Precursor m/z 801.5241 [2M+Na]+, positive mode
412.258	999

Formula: C22H35N3O3
Fragments: 412.258 C22H35N3NaO3+
Instrument: Bruker timsTOF Pro 2
Collision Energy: 40 eV
Ccs: 285.5
